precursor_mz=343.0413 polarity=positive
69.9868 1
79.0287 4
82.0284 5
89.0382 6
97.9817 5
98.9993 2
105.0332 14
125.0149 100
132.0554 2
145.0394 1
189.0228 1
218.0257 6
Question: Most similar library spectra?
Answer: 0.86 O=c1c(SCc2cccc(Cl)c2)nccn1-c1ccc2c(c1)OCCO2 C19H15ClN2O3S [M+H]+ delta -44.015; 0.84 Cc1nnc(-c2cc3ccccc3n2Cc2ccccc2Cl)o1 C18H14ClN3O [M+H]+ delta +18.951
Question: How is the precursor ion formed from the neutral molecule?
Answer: [M+H]+
Question: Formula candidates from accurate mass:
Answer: C16H11ClN4OS (-0.5 ppm), C10H18ClF3O3S2 (+0.7 ppm), C10H13Cl2F5N2O (+4.4 ppm); 67 CHNOPSFCl formulas within 5 ppm
Question: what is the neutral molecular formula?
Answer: C16H11ClN4OS
Question: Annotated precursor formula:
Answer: C16H12ClN4OS+
Question: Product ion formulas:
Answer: 218.0257 C9H6N4OS+, 125.0149 C7H6Cl+, 89.0382 C7H5+
Question: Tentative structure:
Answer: Clc1cccc(CSc2nnc3ccc(-c4ccco4)nn23)c1
Question: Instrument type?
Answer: Orbitrap ID-X
Question: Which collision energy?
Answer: 60% (normalized)
